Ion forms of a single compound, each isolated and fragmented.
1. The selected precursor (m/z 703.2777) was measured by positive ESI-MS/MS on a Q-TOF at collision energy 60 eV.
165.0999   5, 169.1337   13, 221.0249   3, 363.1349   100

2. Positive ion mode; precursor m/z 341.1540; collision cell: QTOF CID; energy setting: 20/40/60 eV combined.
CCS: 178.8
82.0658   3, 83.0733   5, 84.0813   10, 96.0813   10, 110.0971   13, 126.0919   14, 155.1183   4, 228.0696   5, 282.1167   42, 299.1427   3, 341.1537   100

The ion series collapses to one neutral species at 340.1442 from 703.2777 as [2M+Na]+, 340.1467 from 341.1540 as [M+H]+.
Q: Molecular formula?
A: C16H24N2O4S
Q: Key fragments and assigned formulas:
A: from the [2M+Na]+ precursor, 363.1349 C16H24N2NaO4S+; 221.0249 C9H10NaO3S+; 169.1337 C9H17N2O+; 165.0999 C7H14N2NaO+
Q: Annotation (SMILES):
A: COc1cccc(S(=O)(=O)CCN2CCCC(NC(C)=O)C2)c1
